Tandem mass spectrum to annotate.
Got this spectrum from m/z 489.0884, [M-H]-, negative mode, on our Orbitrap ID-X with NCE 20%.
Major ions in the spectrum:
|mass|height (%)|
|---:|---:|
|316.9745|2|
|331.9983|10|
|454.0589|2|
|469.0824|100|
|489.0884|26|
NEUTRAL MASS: 490.0975
NEUTRAL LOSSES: FH (hydrogen fluoride) to 469.0824
FORMULA: C23H21Cl2FN4O3
RDBE: 14
CLASS: Diazanaphthalenes / Benzodiazines
GROUPS: amide, methoxy, aniline nitrogen, benzene ring, piperidine, pyrimidine, aryl fluoride
SMILES: C=CC(=O)N1CCC(Oc2cc3c(Nc4ccc(Cl)c(Cl)c4F)ncnc3cc2OC)CC1
NAME: Poziotinib
